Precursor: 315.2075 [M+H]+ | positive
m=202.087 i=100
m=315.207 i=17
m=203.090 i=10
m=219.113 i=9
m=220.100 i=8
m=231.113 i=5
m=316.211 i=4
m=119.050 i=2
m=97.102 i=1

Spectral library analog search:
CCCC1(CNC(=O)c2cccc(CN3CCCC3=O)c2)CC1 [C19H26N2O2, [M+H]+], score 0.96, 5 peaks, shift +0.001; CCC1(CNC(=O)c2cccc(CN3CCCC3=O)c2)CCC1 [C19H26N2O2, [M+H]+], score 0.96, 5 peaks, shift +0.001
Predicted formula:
C19H26N2O2
Ring/double-bond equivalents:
8
Which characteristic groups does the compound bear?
amide; lactam; benzene ring
Which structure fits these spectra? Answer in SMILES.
CC(C)C1(CNC(=O)c2cccc(CN3CCCC3=O)c2)CC1
What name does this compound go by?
3-[(2-oxopyrrolidin-1-yl)methyl]-N-{[1-(propan-2-yl)cyclopropyl]methyl}benzamide
MS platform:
Bruker timsTOF Pro 2
Energy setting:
20 eV
Collision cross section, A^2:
179.6
